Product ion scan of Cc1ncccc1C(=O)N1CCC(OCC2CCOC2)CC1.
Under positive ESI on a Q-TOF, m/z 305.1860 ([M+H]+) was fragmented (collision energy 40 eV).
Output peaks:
- strong (above 30% of base peak): 120.0451 / 92.0501
- medium (5-30%): 122.0607 / 84.0818
- weak (below 5%): 203.1191 / 305.1871 / 94.0658
Ion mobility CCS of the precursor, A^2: 173.5
